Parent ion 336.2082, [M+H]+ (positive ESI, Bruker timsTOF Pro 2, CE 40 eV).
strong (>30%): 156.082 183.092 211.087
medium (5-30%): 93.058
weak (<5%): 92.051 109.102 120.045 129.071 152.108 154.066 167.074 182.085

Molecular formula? C21H25N3O
Structure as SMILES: O=C(c1cccc(NCc2ccccn2)c1)N1CCC2CCCCC21
Proper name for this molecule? rac-3-[(3aR,7aR)-octahydro-1H-indole-1-carbonyl]-N-[(pyridin-2-yl)methyl]aniline
